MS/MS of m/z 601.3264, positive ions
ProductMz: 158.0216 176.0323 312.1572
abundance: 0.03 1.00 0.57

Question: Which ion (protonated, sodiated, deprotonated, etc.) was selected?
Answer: [2M+Na]+
Question: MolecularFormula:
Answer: C17H23NO3
Question: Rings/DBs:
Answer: 7
Question: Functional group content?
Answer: ester; pyridine
Question: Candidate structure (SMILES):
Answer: Cc1ccc(C(=O)OC2CC3CC(C2C)C3(C)C)c(=O)[nH]1
Question: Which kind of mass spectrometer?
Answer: Bruker timsTOF Pro 2
Question: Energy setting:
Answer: 40 eV
Question: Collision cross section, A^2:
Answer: 258.3
